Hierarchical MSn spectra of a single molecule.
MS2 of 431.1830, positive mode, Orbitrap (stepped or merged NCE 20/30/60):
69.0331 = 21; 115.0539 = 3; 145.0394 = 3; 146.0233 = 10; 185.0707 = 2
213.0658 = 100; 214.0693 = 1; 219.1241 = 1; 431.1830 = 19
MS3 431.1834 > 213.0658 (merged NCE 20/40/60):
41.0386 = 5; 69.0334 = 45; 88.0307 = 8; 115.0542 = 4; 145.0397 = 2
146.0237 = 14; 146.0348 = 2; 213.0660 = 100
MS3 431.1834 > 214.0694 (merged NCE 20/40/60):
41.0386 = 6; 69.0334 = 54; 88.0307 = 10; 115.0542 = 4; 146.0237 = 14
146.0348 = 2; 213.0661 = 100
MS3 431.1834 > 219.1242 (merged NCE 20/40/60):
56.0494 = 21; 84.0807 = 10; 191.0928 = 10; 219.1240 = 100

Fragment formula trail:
C23H23N6O3+ -(C11H14N4O)-> C12H9N2O2+
C23H23N6O3+ -(C12H8N2O2)-> C11H15N4O+
Identify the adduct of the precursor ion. [M+H]+. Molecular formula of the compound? C23H22N6O3. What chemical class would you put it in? Oxadiazoles. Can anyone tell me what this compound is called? 1-[4-(5-CYCLOPROPYL-1,2,4-OXADIAZOL-3-YL)BENZOYL]-4-{[1,3]OXAZOLO[4,5-B]PYRIDIN-2-YL}-1,4-DIAZEPANE. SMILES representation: O=C(c1ccc(-c2noc(C3CC3)n2)cc1)N1CCCN(c2nc3ncccc3o2)CC1.
